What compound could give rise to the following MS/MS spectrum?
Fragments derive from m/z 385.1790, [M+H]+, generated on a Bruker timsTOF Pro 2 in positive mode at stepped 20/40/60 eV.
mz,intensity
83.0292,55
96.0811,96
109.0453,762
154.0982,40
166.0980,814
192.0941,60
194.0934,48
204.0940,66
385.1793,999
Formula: C19H21FN6O2
Smiles: O=C(Cn1nc2n(c1=O)CCCCC2)Nc1ccnn1Cc1ccccc1F
